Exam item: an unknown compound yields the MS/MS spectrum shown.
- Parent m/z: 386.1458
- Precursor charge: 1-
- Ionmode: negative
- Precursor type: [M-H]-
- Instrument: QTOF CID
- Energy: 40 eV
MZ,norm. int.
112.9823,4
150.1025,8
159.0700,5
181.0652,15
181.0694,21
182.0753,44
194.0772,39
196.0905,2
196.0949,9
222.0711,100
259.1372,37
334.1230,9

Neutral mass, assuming [M-H]-: 386.1458 + 1.0073 = 387.1531 Da.
Formula: C19H22FN5OS, +0.4 ppm, RDBE 11 (one of 90 candidates at 10 ppm).
Which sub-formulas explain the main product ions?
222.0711 C10H12N3OS-, loss of C9H9FN2
182.0753 C8H12N3S-, loss of C11H9FN2O
150.1025 C8H12N3-, loss of C11H9FN2OS
Identity: N-(2-cyanoethyl)-2-{[5-(cyclopentylmethyl)-4H-1,2,4-triazol-3-yl]sulfanyl}-N-(4-fluorophenyl)acetamide, C19H22FN5OS, structure N#CCCN(C(=O)CSc1nnc(CC2CCCC2)[nH]1)c1ccc(F)cc1.
